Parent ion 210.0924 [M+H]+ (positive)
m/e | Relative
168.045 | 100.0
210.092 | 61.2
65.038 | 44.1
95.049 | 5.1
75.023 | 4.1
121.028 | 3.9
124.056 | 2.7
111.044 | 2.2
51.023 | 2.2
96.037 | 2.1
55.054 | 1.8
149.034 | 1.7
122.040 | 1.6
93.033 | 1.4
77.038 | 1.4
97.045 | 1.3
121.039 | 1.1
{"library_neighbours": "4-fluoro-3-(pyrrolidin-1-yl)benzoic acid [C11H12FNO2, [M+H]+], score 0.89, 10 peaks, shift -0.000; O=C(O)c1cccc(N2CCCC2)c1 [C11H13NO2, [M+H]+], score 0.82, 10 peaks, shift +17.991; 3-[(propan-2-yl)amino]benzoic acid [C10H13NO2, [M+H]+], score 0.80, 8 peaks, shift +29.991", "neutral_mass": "209.0852", "candidate_formulas": "C11H12FNO2 (-0.4 ppm), C6H13ClFN5 (+3.7 ppm)", "formula": "C11H12FNO2", "smiles": "O=C(O)c1ccc(N2CCCC2)c(F)c1", "name": "3-fluoro-4-pyrrolidinobenzoic acid", "instrument": "Orbitrap ID-X, MSn scans merged into one pseudo-MS2", "collision_energy": "NCE 20/40/45/60 merged"}
